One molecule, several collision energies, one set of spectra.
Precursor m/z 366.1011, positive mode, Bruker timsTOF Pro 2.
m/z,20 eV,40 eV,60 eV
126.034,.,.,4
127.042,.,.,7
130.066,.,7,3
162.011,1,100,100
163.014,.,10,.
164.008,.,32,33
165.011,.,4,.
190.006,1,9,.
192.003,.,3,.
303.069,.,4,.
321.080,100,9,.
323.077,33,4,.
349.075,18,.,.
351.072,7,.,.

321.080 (C19H14ClN2O+) dominates at low energy and 162.011 (C9H5ClN+) at high energy.
1. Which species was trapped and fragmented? [M+H]+
2. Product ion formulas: 349.075 C20H14ClN2O2+; 321.080 C19H14ClN2O+; 162.011 C9H5ClN+
3. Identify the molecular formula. C20H16ClN3O2
4. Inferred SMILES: NC(=O)C1Cc2ccccc2CN1C(=O)c1ccc2ccc(Cl)cc2n1
